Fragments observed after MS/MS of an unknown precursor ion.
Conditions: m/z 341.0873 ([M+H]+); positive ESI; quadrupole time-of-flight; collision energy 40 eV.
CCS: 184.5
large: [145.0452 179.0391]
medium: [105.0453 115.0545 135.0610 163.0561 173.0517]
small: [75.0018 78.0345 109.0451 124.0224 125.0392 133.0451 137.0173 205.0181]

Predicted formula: C17H13FN4OS
Which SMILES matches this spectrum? O=C(Nc1nnc(-c2ccccn2)s1)C1CC1c1ccc(F)cc1
